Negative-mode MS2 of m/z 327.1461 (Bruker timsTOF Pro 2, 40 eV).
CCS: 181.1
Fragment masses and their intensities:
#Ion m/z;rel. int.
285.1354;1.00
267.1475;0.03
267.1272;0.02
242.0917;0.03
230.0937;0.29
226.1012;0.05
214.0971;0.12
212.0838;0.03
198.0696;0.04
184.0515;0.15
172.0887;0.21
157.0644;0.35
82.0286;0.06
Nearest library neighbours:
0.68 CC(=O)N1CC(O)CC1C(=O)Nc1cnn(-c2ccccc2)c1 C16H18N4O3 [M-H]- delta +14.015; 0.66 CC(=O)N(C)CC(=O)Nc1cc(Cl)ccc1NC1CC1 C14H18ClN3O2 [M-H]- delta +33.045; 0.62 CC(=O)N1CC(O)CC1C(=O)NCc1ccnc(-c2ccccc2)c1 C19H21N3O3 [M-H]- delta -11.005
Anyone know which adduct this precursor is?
[M-H]-
What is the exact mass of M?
328.1535
Formulas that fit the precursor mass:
C15H22F2N4S (+0.2 ppm), C17H20N4O3 (-0.5 ppm), C14H29FO3S2 (-2.6 ppm), C13H26ClFN2O4 (-9.6 ppm); 43 CHNOPSFCl formulas within 10 ppm
Which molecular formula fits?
C17H20N4O3
Fragment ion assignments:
285.1354 C15H17N4O2-, 230.0937 C12H12N3O2-, 172.0887 C10H10N3-
Report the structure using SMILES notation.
CC(=O)N1CCOC(C(=O)Nc2cn(C)nc2-c2ccccc2)C1
